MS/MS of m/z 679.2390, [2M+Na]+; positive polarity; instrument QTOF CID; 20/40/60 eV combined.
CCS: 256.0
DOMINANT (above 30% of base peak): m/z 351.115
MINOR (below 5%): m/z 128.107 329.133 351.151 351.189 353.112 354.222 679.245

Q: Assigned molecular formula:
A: C15H21FN2O3S
Q: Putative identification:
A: 2-(4-fluorobenzenesulfonyl)-1-[3-(methylamino)piperidin-1-yl]propan-1-one
Q: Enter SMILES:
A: C(C)(C(=O)N1CCCC(NC)C1)S(=O)(=O)c1ccc(F)cc1
